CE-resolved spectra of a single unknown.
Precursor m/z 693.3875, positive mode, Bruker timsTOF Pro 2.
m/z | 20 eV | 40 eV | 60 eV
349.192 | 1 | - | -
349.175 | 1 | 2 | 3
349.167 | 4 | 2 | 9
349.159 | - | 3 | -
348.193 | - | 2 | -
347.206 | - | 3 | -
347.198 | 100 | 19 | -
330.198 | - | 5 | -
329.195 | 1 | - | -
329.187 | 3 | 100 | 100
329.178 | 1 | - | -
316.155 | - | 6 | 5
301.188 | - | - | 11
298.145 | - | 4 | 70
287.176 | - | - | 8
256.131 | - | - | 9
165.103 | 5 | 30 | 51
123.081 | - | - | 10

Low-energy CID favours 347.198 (C19H27N2O4+), whereas high-energy CID favours 329.187 (C19H25N2O3+).
- How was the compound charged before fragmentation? [2M+H]+
- Note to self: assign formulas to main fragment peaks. 347.198 C19H27N2O4+, 329.187 C19H25N2O3+, 298.145 C18H20NO3+, 165.103 C9H13N2O+
- Which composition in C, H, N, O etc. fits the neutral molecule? C19H26N2O4
- Annotation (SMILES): CNC(=O)c1ccc(C)c(NC(=O)CC2(CC(=O)O)CCCCC2)c1
- State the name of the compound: 2-[1-({[2-methyl-5-(methylcarbamoyl)phenyl]carbamoyl}methyl)cyclohexyl]acetic acid
